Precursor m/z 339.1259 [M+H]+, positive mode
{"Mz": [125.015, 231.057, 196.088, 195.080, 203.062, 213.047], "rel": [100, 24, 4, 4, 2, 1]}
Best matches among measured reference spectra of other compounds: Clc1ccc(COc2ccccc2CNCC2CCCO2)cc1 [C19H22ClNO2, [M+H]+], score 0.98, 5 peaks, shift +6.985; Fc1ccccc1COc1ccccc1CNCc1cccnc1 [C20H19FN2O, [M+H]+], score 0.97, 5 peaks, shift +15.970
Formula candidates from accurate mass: C20H19ClN2O (+0.1 ppm), C18H23FOS2 (+3.5 ppm), C15H19ClF4N2 (+3.9 ppm); 37 CHNOPSFCl formulas within 5 ppm
Formula: C20H19ClN2O
Translate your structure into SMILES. N(Cc1ccncc1)Cc1ccccc1OCc1ccccc1Cl
Instrument: Orbitrap ID-X
Collision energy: NCE 30
